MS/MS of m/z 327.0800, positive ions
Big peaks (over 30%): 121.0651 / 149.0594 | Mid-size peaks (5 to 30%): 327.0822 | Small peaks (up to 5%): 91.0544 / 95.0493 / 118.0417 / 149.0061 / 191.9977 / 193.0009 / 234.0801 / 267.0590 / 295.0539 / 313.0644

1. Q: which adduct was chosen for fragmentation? [M+H]+
2. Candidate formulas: C17H14N2O3S (+0.6 ppm), C11H20Cl2N4OS (-2.3 ppm), C8H14F4N2O7 (-3.0 ppm); 44 CHNOPSFCl formulas within 5 ppm
3. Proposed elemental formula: C17H14N2O3S
4. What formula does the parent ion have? C17H15N2O3S+
5. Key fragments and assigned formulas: 313.0644 C16H13N2O3S+; 295.0539 C16H11N2O2S+; 149.0594 C9H9O2+; 121.0651 C8H9O+; 91.0544 C7H7+
6. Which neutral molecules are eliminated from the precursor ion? CH4O (methanol) to 295.0539
7. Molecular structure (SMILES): COC(=O)c1ccc(CSc2nc(=O)c3ccccc3[nH]2)cc1
8. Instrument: Orbitrap ID-X
9. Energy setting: merged NCE 20/30/60
